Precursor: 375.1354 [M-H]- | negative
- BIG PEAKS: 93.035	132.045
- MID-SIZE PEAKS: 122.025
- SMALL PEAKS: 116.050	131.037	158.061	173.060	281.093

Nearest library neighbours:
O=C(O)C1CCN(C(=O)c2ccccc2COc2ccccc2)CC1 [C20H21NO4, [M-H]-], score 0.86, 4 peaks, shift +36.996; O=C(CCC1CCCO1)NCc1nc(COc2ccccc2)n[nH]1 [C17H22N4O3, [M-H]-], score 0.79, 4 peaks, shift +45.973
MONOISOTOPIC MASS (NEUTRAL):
376.1423
Neutral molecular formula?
C22H20N2O4
Label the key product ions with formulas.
132.045 C8H6NO-, 122.025 C6H4NO2-, 93.035 C6H5O-
Predicted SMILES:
O=C(NCCN1C(=O)Cc2ccccc21)c1occc1COc1ccccc1
Name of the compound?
N-[2-(2-oxo-2,3-dihydro-1H-indol-1-yl)ethyl]-3-(phenoxymethyl)furan-2-carboxamide
Which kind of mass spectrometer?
Bruker timsTOF Pro 2
Which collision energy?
40 eV
Collision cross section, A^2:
191.9
